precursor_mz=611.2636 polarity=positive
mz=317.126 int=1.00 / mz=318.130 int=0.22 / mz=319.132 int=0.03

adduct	[2M+Na]+
formula	C18H18N2O2
instrument	Bruker timsTOF Pro 2
collision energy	40 eV
ccs	254.5
